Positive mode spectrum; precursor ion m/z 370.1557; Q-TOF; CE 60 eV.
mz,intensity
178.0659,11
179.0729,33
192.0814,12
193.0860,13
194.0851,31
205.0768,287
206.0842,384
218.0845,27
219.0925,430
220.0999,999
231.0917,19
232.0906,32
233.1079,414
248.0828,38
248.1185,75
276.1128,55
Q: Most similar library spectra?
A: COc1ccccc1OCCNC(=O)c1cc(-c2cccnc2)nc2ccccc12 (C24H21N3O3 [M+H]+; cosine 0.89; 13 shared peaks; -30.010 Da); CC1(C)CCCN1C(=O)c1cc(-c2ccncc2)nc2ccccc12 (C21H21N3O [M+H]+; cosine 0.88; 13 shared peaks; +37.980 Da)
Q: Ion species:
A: [M+H]+
Q: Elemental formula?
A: C23H19N3O2
Q: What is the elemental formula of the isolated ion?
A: C23H20N3O2+
Q: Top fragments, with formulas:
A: 248.1185 C16H14N3+; 206.0842 C14H10N2+; 205.0768 C14H9N2+
Q: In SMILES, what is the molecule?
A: O=C(NCCOc1ccccc1)c1cc(-c2ccncc2)nc2ccccc12
